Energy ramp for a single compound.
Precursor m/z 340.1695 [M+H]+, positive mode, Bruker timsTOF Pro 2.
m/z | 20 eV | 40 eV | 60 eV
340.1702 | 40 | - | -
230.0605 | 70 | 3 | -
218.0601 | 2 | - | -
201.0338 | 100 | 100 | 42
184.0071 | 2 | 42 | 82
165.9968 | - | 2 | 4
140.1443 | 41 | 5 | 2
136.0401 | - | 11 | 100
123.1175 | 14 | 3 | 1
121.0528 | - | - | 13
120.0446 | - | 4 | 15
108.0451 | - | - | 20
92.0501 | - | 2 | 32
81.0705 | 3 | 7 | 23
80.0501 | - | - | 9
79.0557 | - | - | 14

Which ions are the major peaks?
184.0071 C7H6NO3S+, 140.1443 C9H18N+, 123.1175 C9H15+, 121.0528 C7H7NO+, 120.0446 C7H6NO+, 108.0451 C6H6NO+, 92.0501 C6H6N+, 81.0705 C6H9+
Formula:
C16H25N3O3S
Report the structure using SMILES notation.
Cc1[nH]c(C(=O)N2CC3(CCC3)C2C(C)C)c(C)c1S(N)(=O)=O
